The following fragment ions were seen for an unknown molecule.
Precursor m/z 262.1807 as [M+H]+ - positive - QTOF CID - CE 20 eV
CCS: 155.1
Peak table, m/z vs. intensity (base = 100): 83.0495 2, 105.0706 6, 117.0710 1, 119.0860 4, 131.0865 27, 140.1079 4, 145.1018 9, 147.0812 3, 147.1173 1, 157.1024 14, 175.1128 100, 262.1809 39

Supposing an [M+H]+ ion, M works out to 262.1807 - 1.0073 = 261.1734 Da.
Of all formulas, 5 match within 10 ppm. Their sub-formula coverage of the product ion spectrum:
C16H23NO2 +2.1 ppm, 100%
C13H24FNO3 -2.3 ppm, 3%
C11H24ClN5 +5.4 ppm, 60%
C9H20FN7O +8.0 ppm, 93%
Fragment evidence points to C16H23NO2; deviation +2.1 ppm, 6 rings plus double bonds.
Explained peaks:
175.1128 C12H15O+, loss of C4H9NO
157.1024 C12H13+, loss of C4H11NO2
145.1018 C11H13+, loss of C5H11NO2
140.1079 C8H14NO+, loss of C8H10O
131.0865 C10H11+, loss of C6H13NO2
119.0860 C9H11+, loss of C7H13NO2
105.0706 C8H9+, loss of C8H15NO2
Fragment-to-structure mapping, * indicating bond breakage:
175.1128 *C1(c2ccccc2C)CCOCC1
We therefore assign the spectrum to Cc1ccccc1C1(C(=O)NC(C)C)CCOCC1, a compound of formula C16H23NO2.
